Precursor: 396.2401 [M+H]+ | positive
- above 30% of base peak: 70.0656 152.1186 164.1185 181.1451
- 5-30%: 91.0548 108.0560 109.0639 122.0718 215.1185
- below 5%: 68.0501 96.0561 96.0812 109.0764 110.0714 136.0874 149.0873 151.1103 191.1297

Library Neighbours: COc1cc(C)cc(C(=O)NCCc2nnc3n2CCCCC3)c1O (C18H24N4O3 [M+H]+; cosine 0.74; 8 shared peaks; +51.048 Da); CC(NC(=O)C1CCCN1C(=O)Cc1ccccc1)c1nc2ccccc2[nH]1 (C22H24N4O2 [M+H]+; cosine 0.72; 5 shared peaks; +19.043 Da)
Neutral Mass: 395.2321
Formula: C22H29N5O2
Fragments: 181.1451 C9H17N4+; 164.1185 C9H14N3+; 152.1186 C8H14N3+; 122.0718 C6H8N3+; 70.0656 C4H8N+
Diagnostic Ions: 91.0548 = benzyl/tropylium; 70.0656 = pyrrolinium (proline/pyrrolidine immonium)
Smiles: O=C(NCCc1nnc2n1CCCCC2)C1CCCN1C(=O)Cc1ccccc1
Instrument: Bruker timsTOF Pro 2
Collision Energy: 60 eV
Ccs: 191.7
